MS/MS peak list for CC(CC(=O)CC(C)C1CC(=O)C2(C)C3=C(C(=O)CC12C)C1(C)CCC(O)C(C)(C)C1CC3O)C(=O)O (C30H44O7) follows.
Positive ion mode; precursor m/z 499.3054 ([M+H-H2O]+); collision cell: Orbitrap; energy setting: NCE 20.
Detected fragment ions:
high at m/z 369.2058 [C23H29O4+], 387.2174 [C23H31O5+], 481.2940 [C30H41O5+], 499.3046 [C30H43O6+].
mid at m/z 213.1267 [C15H17O+], 333.2228, 337.1794 [C22H25O3+], 351.1940 [C23H27O3+], 355.1904 [C22H27O4+], 373.2018 [C22H29O5+], 445.2735 [C30H37O3+], 463.2829 [C30H39O4+].
